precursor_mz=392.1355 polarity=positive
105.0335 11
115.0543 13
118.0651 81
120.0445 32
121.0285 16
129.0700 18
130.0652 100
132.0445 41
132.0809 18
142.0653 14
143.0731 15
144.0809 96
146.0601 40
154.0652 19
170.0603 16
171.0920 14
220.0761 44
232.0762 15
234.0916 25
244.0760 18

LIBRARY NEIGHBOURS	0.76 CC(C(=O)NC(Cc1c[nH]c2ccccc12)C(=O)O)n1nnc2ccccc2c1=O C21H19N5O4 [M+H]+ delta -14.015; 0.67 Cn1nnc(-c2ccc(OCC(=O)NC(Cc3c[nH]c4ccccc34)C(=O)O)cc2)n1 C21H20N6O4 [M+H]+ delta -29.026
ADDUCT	[M+H]+
FORMULA	C20H17N5O4
FRAGMENTS	154.0652 C11H8N+; 144.0809 C10H10N+; 132.0809 C9H10N+; 130.0652 C9H8N+; 118.0651 C8H8N+
DIAGNOSTIC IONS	130.0652 = indolylmethyl (quinolinium)
SMILES	c1cccc2[nH]cc(CC(NC(=O)Cn3nnc4ccccc4c3=O)C(=O)O)c12
INSTRUMENT	Orbitrap ID-X
COLLISION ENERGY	60% (normalized)
